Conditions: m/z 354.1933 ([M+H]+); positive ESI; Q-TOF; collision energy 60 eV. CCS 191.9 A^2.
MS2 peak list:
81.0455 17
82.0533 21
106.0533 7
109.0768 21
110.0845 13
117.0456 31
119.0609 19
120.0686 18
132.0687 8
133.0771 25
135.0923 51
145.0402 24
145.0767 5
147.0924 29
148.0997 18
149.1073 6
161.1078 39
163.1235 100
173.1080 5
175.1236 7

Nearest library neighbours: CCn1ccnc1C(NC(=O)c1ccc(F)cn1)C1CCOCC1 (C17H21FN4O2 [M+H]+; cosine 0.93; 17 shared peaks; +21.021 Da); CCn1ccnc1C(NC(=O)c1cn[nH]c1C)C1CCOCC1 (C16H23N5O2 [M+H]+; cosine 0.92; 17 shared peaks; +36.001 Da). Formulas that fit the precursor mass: C14H26F3N5S (-0.2 ppm), C19H23N5O2 (+2.4 ppm), C14H24ClN9 (+4.8 ppm), C14H21F2N9 (-7.9 ppm); 33 CHNOPSFCl formulas within 10 ppm. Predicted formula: C19H23N5O2. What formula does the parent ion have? C19H24N5O2+. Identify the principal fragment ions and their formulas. 163.1235 C10H15N2+, 161.1078 C10H13N2+, 135.0923 C8H11N2+. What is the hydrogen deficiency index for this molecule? 11. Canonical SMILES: CCn1ccnc1C(NC(=O)c1ccc2nccn2c1)C1CCOCC1. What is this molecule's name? N-[(1-ethyl-1H-imidazol-2-yl)(oxan-4-yl)methyl]imidazo[1,2-a]pyridine-6-carboxamide.
